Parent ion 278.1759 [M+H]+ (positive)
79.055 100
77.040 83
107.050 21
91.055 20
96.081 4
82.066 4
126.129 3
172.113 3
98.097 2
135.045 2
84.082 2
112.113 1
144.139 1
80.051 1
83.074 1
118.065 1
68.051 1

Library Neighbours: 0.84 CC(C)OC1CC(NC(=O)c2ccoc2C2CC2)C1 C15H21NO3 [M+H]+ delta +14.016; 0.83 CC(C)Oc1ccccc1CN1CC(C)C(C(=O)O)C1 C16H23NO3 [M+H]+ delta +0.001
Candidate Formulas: C16H23NO3 (+3.0 ppm), C14H20FN5 (-6.0 ppm), C11H24ClN5O (+6.1 ppm), C13H27NO3S (-9.2 ppm); 9 CHNOPSFCl formulas within 10 ppm
Formula: C16H23NO3
Smiles: CCCC1(CO)CCN(C(C(=O)O)c2ccccc2)C1
Name: 2-[3-(hydroxymethyl)-3-propylpyrrolidin-1-yl]-2-phenylacetic acid
Instrument: Bruker timsTOF Pro 2
Collision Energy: 60 eV
Ccs: 164.8
